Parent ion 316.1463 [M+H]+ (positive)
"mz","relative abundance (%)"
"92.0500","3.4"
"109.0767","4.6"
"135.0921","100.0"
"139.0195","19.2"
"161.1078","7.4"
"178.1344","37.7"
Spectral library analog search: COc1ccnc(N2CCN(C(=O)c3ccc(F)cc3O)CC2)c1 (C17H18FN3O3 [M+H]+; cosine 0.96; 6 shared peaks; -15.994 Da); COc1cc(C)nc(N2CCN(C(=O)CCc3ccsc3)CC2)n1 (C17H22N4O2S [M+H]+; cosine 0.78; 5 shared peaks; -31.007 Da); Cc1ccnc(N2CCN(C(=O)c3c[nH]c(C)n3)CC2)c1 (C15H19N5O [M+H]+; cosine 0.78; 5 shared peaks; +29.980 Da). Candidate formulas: C14H19F2N3O3 (-1.3 ppm), C17H18FN3O2 (+2.3 ppm), C11H20F3N3O4 (-5.0 ppm), C10H15F2N9O (+7.2 ppm); 34 CHNOPSFCl formulas within 10 ppm. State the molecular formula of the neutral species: C17H18FN3O2. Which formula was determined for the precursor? C17H19FN3O2+. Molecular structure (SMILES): Cc1ccnc(N2CCN(C(=O)c3c(O)cccc3F)CC2)c1. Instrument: Bruker timsTOF Pro 2. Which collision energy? 40 eV. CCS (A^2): 171.4.
